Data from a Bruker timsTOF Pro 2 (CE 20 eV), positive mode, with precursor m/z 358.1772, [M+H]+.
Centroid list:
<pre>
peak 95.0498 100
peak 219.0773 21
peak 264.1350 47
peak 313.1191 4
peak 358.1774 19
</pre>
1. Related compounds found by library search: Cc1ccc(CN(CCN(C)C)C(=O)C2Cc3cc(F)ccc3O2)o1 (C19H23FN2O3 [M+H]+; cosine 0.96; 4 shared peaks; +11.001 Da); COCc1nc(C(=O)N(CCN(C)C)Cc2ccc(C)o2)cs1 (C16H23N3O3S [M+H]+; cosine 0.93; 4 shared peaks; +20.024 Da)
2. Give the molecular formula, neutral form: C19H23N3O4
3. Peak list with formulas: 264.1350 C13H18N3O3+, 219.0773 C11H11N2O3+, 95.0498 C6H7O+
4. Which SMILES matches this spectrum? Cc1ccc(CN(CCN(C)C)C(=O)c2ccc3c(c2)NC(=O)CO3)o1
5. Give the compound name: N-[2-(dimethylamino)ethyl]-N-[(5-methylfuran-2-yl)methyl]-3-oxo-3,4-dihydro-2H-1,4-benzoxazine-6-carboxamide
